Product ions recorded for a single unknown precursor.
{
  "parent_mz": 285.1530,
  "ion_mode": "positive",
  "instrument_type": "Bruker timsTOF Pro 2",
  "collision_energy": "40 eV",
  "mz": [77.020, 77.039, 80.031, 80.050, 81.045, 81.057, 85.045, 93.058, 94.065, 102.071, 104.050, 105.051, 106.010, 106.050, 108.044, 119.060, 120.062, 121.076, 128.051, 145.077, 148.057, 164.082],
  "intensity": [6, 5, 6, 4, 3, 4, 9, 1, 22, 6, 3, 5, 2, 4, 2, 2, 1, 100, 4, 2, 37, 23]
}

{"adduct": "[M+H]+", "formula": "C13H18F2N4O", "groups": "urea, pyrrolidine, pyrazole", "smiles": "O=C(NC1CCc2[nH]ncc2C1)N1CCCC1C(F)F"}
